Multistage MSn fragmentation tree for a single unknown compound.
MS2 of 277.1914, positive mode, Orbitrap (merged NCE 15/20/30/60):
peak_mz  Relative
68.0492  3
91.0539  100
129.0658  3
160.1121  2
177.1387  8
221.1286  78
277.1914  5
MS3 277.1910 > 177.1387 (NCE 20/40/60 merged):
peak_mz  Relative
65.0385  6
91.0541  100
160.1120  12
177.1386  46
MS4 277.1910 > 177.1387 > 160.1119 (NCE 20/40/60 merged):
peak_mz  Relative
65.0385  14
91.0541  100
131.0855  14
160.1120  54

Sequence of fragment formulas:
C16H25N2O2+ -(C5H8O2)-> C11H17N2+ -(H3N)-> C11H14N+
Q: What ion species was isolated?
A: [M+H]+
Q: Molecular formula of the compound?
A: C16H24N2O2
Q: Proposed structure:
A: CC(C)(C)OC(=O)NC1CCN(Cc2ccccc2)C1
